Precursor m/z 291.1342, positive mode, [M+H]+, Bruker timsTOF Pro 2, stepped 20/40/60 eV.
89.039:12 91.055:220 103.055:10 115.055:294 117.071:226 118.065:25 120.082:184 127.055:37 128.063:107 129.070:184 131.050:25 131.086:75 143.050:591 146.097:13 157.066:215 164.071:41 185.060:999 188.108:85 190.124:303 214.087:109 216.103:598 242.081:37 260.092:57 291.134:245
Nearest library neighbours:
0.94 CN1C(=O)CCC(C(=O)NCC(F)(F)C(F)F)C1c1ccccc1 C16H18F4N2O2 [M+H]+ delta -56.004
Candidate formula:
C15H18N2O4
Product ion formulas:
216.103 C13H14NO2+, 185.060 C12H9O2+, 143.050 C10H7O+
What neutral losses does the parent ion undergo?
C2H5NO2 (glycine) to 216.103
Any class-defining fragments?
91.055 = benzyl/tropylium
Structure, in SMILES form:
C(=O)(NCC(=O)O)C1CCC(=O)N(C)C1c1ccccc1
